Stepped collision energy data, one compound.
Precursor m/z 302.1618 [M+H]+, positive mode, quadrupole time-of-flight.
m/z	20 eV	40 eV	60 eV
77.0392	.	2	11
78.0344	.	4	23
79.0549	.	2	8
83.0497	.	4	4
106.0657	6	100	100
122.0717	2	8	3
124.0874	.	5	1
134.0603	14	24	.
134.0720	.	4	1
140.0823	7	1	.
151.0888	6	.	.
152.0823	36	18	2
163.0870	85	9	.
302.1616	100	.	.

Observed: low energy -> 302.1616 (C15H20N5O2+) base peak; high energy -> 106.0657 (C7H8N+) base peak.
{"formula": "C15H19N5O2", "smiles": "CCc1cccnc1C(=O)NCC1CCOC1c1ncn[nH]1", "name": "3-ethyl-N-{[(2S,3S)-2-(1H-1,2,4-triazol-5-yl)oxolan-3-yl]methyl}pyridine-2-carboxamide"}
